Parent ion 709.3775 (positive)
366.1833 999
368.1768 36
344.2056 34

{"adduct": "[2M+Na]+", "formula": "C16H29N3O3S", "precursor_ion": "C32H58N6NaO6S2+", "instrument": "Bruker timsTOF Pro 2", "collision_energy": "20 eV", "ccs": "255.4"}
